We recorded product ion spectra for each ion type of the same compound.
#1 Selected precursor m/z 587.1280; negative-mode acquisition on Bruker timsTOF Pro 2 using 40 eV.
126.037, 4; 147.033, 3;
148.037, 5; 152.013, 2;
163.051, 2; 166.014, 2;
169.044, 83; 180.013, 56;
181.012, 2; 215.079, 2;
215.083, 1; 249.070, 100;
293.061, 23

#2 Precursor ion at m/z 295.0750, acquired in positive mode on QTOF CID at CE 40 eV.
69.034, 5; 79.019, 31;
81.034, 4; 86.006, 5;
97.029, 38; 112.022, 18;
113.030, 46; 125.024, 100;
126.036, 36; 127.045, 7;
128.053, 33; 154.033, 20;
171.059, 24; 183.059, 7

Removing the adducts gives 294.0676 from 587.1280 as [2M-H]-; 294.0677 from 295.0750 as [M+H]+.
Top-ranked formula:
C13H14N2O4S
Fragment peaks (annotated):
from the [M+H]+ precursor, 128.053 C6H10NS+, 126.036 C6H8NS+, 125.024 C6H5O3+, 113.030 C5H7NS+, 97.029 C5H5O2+
Structure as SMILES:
CC(C)c1ncc(C(=O)NCc2ccc(C(=O)O)o2)s1
